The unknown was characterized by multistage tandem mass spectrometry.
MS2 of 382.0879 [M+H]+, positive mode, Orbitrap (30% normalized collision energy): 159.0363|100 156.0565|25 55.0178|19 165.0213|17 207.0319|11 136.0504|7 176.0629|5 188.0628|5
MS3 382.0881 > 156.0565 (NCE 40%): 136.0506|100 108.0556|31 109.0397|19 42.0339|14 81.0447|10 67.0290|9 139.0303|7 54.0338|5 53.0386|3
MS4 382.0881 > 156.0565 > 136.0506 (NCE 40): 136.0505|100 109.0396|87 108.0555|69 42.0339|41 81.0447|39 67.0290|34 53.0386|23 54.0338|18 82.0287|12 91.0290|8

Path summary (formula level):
C16H15ClF2N5O2+ -(C10H8ClFN2O)-> C6H7FN3O+ -(FH)-> C6H6N3O+
{"formula": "C16H14ClF2N5O2", "smiles": "Cn1cc(C(=O)NCCc2nc(-c3ccc(Cl)cc3)no2)c(C(F)F)n1"}
